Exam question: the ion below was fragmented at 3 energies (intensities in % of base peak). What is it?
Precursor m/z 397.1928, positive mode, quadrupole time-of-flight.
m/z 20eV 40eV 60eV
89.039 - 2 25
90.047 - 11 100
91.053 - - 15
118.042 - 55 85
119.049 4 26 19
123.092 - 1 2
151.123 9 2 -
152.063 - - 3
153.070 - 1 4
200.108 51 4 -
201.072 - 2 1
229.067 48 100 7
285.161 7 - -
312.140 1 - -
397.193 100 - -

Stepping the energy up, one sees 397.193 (C23H26FN2O3+) lose its lead to 90.047 (C7H6+).
- Name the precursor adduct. [M+H]+
- Fragment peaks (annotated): 229.067 C14H10FO2+, 119.049 C8H7O+, 118.042 C8H6O+, 90.047 C7H6+, 89.039 C7H5+
- Elemental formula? C23H25FN2O3
- Annotation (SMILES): O=C(c1cccc(COc2cccc(F)c2)c1)N1CCC(N2CCCC2=O)CC1
